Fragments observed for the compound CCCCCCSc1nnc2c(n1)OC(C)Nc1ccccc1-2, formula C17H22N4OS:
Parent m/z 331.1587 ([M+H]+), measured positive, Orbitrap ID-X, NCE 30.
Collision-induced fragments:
**Short** 130.065 186.106 [C8H16N3S+] 102.012 247.065 [C11H11N4OS+] 145.076 303.164 [C16H23N4S+] 170.071 [C10H8N3+]
**Medium** 173.071 213.077 [C11H9N4O+] 229.054 [C11H9N4S+] 198.066 [C11H8N3O+] 129.057 314.133 [C17H20N3OS+] 157.052
**Tall** 146.060 313.149 [C17H21N4S+] 331.159 [C17H23N4OS+]
